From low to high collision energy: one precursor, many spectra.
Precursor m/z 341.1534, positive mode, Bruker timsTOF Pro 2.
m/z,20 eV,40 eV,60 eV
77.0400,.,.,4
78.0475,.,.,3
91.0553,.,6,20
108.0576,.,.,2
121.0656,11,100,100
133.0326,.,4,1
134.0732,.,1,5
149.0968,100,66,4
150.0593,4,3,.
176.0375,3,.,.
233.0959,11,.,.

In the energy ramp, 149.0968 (C10H13O+) starts as the base peak and 121.0656 (C8H9O+) ends as it.
Q: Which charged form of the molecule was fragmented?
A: [M+H]+
Q: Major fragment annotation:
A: 233.0959 C9H17N2O3S+; 149.0968 C10H13O+; 121.0656 C8H9O+; 91.0553 C7H7+
Q: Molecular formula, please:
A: C16H24N2O4S
Q: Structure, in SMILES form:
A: CCC(NC(=O)NCC1CCS(=O)(=O)C1)c1ccc(OC)cc1
Q: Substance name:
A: 3-[(1,1-dioxo-1lambda6-thiolan-3-yl)methyl]-1-[1-(4-methoxyphenyl)propyl]urea
